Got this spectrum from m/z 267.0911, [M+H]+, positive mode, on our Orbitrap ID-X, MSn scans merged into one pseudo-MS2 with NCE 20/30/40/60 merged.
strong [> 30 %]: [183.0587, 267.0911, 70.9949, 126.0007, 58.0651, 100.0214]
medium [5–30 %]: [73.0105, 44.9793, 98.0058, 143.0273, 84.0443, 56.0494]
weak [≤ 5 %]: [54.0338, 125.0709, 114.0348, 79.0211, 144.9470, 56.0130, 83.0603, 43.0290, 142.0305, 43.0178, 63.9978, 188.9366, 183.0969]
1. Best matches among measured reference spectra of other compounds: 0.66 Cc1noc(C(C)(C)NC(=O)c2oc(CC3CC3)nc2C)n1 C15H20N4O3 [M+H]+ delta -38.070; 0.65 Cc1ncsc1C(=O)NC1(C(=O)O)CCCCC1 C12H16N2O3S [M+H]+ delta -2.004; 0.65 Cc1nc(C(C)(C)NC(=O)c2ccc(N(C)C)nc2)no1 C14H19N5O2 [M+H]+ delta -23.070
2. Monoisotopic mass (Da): 266.0837
3. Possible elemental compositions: C11H20ClO3P (-0.1 ppm), C11H14N4O2S (+0.3 ppm), C6H15ClN8S (+3.5 ppm); 12 CHNOPSFCl formulas within 5 ppm
4. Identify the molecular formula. C11H14N4O2S
5. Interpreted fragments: 183.0587 C8H11N2OS+, 126.0007 C5H4NOS+, 100.0214 C4H6NS+, 98.0058 C4H4NS+, 58.0651 C3H8N+
6. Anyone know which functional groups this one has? amide; thiazole
7. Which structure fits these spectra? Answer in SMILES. Cc1nc(C(C)(C)NC(=O)c2scnc2C)no1
